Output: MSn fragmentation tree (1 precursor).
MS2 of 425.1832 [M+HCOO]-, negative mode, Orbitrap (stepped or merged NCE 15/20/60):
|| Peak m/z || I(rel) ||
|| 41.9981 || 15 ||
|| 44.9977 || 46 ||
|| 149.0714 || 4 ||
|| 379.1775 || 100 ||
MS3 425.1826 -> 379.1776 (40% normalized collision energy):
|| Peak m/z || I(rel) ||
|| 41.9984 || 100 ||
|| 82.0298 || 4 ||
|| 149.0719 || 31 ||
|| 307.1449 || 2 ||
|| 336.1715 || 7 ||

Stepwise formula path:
C22H25N4O5- -(CH2O2)-> C21H23N4O3-
1. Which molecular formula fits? C21H24N4O3
2. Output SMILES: NC(=O)NCc1ccc(C(=O)NCC2CC(=O)N(Cc3ccccc3)C2)cc1
